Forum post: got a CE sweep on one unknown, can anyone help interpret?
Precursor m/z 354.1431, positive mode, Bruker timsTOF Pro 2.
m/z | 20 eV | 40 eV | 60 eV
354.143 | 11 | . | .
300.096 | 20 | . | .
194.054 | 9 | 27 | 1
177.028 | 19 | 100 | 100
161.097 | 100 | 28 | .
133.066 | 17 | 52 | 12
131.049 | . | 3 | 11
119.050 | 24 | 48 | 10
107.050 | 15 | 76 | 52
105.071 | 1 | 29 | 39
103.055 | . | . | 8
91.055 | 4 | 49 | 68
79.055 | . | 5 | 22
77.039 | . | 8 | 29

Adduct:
[M+H]+
Best-fit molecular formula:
C17H18F3N3O2
Library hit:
N-[(2-cyclobutoxyphenyl)methyl]-1-(2,2,2-trifluoroethyl)-1H-pyrazole-4-carboxamide
Suggested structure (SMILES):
O=C(NCc1ccccc1OC1CCC1)c1cnn(CC(F)(F)F)c1
